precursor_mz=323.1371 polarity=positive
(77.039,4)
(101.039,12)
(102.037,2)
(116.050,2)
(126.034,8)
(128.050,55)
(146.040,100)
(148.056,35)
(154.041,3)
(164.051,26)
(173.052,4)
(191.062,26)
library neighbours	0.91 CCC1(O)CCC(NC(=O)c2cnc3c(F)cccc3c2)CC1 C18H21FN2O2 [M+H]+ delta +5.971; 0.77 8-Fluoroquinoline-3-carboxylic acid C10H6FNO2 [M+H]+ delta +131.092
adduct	[M+H]+
candidate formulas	C17H17F3N2O (+1.6 ppm), C13H19N6O2P (-2.8 ppm), C14H19ClN6O (-3.3 ppm), C11H19F5N2O3 (-5.5 ppm); 48 CHNOPSFCl formulas within 10 ppm
formula	C17H17F3N2O
fragments	191.062 C10H8FN2O+; 148.056 C9H7FN+; 146.040 C9H5FN+; 128.050 C9H6N+; 126.034 C9H4N+
smiles	c1(F)cccc2cc(C(=O)NC3(C(F)F)CCCCC3)cnc12
instrument	Bruker timsTOF Pro 2
collision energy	60 eV
ccs	176.8
